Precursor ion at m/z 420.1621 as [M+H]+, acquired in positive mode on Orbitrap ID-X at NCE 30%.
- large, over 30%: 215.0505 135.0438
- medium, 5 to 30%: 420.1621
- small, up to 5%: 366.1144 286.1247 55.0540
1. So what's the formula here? C25H22FNO4
2. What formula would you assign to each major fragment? 366.1144 C21H17FNO4+; 286.1247 C17H17FNO2+; 215.0505 C13H8FO2+; 135.0438 C8H7O2+; 55.0540 C4H7+
3. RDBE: 15
4. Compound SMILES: O=C(O)c1ccc(CN(CC2CC2)C(=O)c2ccc(Oc3ccccc3F)cc2)cc1
